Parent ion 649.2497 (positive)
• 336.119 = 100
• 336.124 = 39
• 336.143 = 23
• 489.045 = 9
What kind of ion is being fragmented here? [2M+Na]+. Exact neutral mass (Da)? 313.1314. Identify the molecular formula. C18H19NO4. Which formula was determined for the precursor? C36H38N2NaO8+. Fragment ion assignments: 336.119 C18H19NNaO4+. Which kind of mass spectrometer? Bruker timsTOF Pro 2. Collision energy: 20 eV. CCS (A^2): 239.3.
